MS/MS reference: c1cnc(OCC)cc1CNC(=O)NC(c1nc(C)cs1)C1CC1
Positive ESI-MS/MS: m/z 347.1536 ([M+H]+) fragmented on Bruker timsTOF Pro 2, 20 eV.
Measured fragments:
strong (>30%): 152.0536
medium (5-30%): 169.0800 195.0595
weak (<5%): 347.1544 154.0497 150.0379 153.1034
CCS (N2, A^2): 183.0
